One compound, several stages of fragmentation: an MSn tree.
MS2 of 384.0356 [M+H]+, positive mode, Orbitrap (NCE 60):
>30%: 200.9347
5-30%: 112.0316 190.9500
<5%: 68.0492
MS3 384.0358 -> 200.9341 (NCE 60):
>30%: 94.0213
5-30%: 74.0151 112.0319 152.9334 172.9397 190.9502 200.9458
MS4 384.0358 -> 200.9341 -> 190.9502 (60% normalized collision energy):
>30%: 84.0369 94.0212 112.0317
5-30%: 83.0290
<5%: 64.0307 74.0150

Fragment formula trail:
C15H16BrFN3O3+ -(C8H13N3O2)-> C7H3BrFO+
Formula	C15H15BrFN3O3
Smiles	CCc1nnc(C2CC(O)CN2C(=O)c2cc(F)cc(Br)c2)o1
